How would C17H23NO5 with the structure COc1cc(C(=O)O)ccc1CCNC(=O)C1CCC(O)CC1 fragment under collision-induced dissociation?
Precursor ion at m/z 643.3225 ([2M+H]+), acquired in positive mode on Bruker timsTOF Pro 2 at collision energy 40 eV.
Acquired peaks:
81.071 4
149.058 2
161.061 3
178.087 15
179.070 11
196.097 68
286.142 3
304.156 61
322.165 100
Ion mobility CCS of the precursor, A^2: 244.0
